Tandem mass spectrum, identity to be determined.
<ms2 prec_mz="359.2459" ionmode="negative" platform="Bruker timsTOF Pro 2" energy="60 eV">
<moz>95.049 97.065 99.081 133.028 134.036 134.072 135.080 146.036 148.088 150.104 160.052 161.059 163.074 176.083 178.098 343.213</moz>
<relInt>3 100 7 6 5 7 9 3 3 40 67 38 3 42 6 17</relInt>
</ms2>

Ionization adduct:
[M-H]-
Candidate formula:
C20H32N4O2
Structure, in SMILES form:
c1nc(C(C)(C)C)ncc1NC(=O)N1CCC(OCC2CCCC2)CC1
